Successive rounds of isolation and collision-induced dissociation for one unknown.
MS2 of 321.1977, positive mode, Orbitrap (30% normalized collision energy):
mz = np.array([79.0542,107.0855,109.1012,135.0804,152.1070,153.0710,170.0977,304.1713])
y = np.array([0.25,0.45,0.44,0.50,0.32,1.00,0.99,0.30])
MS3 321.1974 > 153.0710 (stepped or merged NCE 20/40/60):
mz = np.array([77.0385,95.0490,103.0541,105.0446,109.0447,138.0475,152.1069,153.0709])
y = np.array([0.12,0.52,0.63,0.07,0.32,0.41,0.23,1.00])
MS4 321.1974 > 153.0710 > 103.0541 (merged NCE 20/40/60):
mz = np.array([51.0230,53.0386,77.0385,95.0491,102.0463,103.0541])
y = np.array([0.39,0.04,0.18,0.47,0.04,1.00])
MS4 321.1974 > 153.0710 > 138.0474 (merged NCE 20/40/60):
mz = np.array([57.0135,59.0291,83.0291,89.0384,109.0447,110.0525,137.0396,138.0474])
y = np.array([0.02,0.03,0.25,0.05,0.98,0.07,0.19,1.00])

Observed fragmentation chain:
C18H26FN2O2+ -(C9H16N2O)-> C9H10FO+ -(CH3FO)-> C8H7+
C18H26FN2O2+ -(C9H16N2O)-> C9H10FO+ -(CH3)-> C8H7FO+
{"adduct": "[M+H]+", "formula": "C18H25FN2O2", "smiles": "COc1ccc(F)cc1CCNC(=O)C1CC12CCC(N)CC2"}
